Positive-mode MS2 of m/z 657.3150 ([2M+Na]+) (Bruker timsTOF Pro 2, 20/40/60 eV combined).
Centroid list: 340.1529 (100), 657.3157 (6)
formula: C18H23NO4
